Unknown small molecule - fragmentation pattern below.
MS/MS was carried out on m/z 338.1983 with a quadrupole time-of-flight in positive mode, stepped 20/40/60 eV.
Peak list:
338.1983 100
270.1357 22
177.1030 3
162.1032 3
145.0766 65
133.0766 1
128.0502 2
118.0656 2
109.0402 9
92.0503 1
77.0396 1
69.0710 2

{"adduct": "[M+H]+", "formula": "C19H23N5O", "smiles": "Cc1cc(C(=O)NCc2nc3ccccc3n2C)nn1C(C)C1CC1", "name": "1-(1-cyclopropylethyl)-5-methyl-N-[(1-methyl-1H-1,3-benzodiazol-2-yl)methyl]-1H-pyrazole-3-carboxamide"}
